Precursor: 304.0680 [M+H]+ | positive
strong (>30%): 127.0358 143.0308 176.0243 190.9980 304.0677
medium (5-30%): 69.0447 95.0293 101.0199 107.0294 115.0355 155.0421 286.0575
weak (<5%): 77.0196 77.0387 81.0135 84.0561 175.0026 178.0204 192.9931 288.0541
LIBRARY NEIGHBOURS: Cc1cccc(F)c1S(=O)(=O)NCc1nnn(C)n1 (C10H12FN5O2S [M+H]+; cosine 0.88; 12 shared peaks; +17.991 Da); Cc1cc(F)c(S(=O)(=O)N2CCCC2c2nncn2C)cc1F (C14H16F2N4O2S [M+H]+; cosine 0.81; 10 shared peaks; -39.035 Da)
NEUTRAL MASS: 303.0602
FORMULA: C10H11F2N5O2S
PRECURSOR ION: C10H12F2N5O2S+
SMILES: c1(S(=O)(=O)NCc2nnn(C)n2)cc(C)c(F)cc1F
NAME: 2,4-difluoro-5-methyl-N-[(2-methyl-2H-1,2,3,4-tetrazol-5-yl)methyl]benzene-1-sulfonamide
INSTRUMENT: Bruker timsTOF Pro 2
COLLISION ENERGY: stepped 20/40/60 eV
CCS: 161.7
